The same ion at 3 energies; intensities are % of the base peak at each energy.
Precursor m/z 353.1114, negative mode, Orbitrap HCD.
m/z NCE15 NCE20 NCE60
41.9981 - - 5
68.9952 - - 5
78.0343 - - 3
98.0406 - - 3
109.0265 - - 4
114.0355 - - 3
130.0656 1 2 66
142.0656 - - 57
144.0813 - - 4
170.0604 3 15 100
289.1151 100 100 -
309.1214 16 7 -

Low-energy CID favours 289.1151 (C16H15F2N2O-), whereas high-energy CID favours 170.0604 (C11H8NO-).
adduct	[M-H]-
fragments	309.1214 C16H16F3N2O-; 289.1151 C16H15F2N2O-; 170.0604 C11H8NO-; 142.0656 C10H8N-; 130.0656 C9H8N-
formula	C17H17F3N2O3
smiles	Cc1cc2ccccc2n1CC(=O)N1CCC(C(=O)O)(C(F)(F)F)C1
